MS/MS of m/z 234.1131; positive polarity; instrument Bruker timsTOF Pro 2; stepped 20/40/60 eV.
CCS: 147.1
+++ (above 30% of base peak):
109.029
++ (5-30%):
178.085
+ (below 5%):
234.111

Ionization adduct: [M+H-H2O]+. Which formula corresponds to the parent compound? C13H17NO4. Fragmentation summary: 178.085 C10H12NO2+; 109.029 C6H5O2+. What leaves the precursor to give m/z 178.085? C3H4O. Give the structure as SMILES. Cc1ccoc1C(=O)N(CC(C)C(=O)O)C1CC1.
